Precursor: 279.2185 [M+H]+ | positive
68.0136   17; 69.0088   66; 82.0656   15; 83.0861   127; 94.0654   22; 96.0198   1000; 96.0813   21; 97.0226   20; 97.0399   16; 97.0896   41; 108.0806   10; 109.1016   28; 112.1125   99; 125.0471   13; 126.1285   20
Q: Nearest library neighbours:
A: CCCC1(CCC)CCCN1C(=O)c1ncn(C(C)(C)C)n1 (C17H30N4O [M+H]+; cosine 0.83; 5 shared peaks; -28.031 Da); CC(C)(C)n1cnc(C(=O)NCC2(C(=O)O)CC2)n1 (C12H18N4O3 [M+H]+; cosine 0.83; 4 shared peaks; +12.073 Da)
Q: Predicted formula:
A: C15H26N4O
Q: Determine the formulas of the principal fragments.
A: 112.1125 C7H14N+, 97.0896 C6H11N+, 96.0198 C3H2N3O+, 83.0861 C6H11+
Q: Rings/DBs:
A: 5
Q: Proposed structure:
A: CC(C)(C)n1cc(C(=O)NCC2C(C)(C)C2(C)C)nn1
Q: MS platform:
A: Bruker timsTOF Pro 2
Q: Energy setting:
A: 60 eV
Q: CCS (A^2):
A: 172.0
